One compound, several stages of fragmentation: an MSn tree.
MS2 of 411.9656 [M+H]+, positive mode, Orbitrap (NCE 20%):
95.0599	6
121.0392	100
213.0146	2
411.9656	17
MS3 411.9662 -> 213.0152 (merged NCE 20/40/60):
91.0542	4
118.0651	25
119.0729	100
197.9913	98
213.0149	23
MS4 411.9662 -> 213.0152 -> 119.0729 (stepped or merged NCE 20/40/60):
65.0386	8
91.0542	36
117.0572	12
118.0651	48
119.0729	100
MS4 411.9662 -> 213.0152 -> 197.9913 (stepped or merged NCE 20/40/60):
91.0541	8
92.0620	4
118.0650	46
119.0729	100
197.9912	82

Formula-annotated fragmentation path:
C15H16Br2N3O+ -(C6H4BrN2O)-> C9H12BrN+ -(CH3)-> C8H9BrN+
formula: C15H15Br2N3O
smiles: c1(Br)cc(C(C)C)cc(Br)c1NC(=O)Nc1cccnc1
